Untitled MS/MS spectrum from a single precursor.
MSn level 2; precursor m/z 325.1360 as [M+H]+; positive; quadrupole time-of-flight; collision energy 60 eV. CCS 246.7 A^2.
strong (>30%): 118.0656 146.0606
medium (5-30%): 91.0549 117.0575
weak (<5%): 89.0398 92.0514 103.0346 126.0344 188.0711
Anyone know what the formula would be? C16H18F2N2O3. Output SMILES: CC(=O)N1CCc2cc(C(=O)N3CC(F)(F)CC3CO)ccc21.
